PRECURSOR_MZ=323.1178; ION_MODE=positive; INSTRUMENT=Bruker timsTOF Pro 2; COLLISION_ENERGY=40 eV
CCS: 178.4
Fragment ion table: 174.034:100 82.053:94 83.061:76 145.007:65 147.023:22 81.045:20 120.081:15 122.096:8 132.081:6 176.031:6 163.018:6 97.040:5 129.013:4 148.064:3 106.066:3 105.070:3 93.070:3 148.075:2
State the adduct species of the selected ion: [M+H]+. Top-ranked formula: C14H18N4O3S. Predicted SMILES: c1c(S(=O)(=O)NCC(=O)Nc2ccc(CC)cc2)ncn1C.
